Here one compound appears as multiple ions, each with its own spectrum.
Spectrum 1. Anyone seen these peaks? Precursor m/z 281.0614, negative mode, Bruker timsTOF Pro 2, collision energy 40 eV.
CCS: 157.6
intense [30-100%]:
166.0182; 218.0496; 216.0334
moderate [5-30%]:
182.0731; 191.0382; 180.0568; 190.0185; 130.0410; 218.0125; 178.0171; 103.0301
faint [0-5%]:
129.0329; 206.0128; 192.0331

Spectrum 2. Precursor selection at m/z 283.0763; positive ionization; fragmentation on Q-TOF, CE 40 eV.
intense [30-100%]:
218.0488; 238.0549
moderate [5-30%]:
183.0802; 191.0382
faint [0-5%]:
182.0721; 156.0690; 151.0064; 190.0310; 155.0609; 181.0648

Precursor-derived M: 282.0687 from 281.0614 as [M-H]-, 282.0690 from 283.0763 as [M+H]+.
{"formula": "C12H12ClFN4O", "fragments": "from the [M-H]- precursor, 218.0496 C11H9ClN3-; 216.0334 C11H7ClN3-; 191.0382 C10H8ClN2-; 180.0568 C11H6N3-; 166.0182 C7H5ClN3-", "smiles": "Cc1c(Cl)cnc(N2CC(F)CC2C(N)=O)c1C#N"}
